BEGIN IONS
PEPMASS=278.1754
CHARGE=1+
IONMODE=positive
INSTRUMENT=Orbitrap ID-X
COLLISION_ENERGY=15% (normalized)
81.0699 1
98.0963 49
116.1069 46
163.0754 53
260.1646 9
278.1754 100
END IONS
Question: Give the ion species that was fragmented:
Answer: [M+H]+
Question: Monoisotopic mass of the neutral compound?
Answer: 277.1678
Question: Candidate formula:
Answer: C16H23NO3
Question: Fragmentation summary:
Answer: 260.1646 C16H22NO2+, 163.0754 C10H11O2+, 116.1069 C6H14NO+, 98.0963 C6H12N+
Question: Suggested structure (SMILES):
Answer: CC(C)c1ccc(C(=O)NC2CCCCC2O)c(O)c1
